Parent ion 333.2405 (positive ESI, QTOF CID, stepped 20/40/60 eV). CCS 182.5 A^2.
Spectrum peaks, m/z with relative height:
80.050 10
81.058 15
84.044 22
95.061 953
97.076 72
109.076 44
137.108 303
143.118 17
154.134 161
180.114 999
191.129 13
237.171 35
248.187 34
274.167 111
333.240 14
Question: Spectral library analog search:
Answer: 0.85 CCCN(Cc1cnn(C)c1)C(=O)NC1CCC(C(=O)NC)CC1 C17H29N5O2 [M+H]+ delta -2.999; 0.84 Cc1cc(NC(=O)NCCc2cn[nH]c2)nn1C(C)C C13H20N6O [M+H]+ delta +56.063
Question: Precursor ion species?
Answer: [M+H]+
Question: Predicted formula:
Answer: C17H28N6O
Question: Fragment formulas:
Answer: 180.114 C9H14N3O+, 137.108 C8H13N2+, 95.061 C5H7N2+
Question: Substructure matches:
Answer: urea, pyrazole
Question: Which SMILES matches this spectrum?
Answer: CCCN(Cc1cnn(C)c1)C(=O)NC(C)Cn1nc(C)cc1C
